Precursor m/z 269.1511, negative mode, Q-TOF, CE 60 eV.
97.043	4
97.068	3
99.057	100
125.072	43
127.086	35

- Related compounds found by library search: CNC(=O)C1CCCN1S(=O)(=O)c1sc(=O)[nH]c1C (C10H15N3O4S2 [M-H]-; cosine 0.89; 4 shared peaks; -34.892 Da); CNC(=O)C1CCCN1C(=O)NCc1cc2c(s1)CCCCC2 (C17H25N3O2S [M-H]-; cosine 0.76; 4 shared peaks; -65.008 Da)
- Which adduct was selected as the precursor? [M-H]-
- Anyone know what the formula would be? C13H22N2O4
- Which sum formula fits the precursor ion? C13H21N2O4-
- Tentative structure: CNC(=O)C1CCCN1C(=O)CC(C)(C)CC(=O)O
